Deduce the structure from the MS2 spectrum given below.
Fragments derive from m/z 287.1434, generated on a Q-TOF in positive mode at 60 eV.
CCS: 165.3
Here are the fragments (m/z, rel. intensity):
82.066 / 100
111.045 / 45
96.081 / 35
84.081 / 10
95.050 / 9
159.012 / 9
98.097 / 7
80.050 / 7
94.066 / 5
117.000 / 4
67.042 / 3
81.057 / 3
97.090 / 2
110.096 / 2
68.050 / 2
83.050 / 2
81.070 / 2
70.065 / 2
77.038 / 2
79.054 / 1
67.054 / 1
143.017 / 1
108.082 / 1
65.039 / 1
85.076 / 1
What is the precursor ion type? [M+H]+. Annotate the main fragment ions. 159.012 C6H7O3S+; 96.081 C6H10N+; 95.050 C6H7O+; 84.081 C5H10N+; 82.066 C5H8N+. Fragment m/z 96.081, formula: C6H10N+. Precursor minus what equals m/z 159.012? C7H16N2. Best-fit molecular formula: C13H22N2O3S. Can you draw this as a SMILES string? CNCC1CCCN(S(=O)(=O)c2cc(C)oc2C)C1.
